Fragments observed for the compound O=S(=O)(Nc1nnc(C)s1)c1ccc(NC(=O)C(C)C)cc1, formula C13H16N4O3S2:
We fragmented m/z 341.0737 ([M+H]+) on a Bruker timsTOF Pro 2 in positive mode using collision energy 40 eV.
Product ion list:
[
* 65.0386; 10%
* 69.0340; 5% C4H5O+
* 71.0495; 3% C4H7O+
* 80.0497; 3%
* 92.0501; 62% C6H6N+
* 93.0343; 15%
* 94.0661; 2% C6H8N+
* 106.0661; 9%
* 108.0452; 100%
* 116.0278; 8% C3H6N3S+
* 118.0655; 3% C8H8N+
* 119.0752; 3%
* 132.0815; 3% C9H10N+
* 134.0969; 25% C9H12N+
* 144.0817; 6% C10H10N+
* 147.0687; 6%
* 156.0120; 59% C6H6NO2S+
* 158.0077; 3%
* 162.0920; 78% C10H12NO+
* 226.0539; 4% C10H12NO3S+
]
